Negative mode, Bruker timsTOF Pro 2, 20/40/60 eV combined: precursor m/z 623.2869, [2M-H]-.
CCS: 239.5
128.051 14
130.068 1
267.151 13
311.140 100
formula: C18H20N2O3
smiles: O=C(O)CCC1CCCCN1C(=O)c1nccc2ccccc12
name: 3-[1-(isoquinoline-1-carbonyl)piperidin-2-yl]propanoic acid
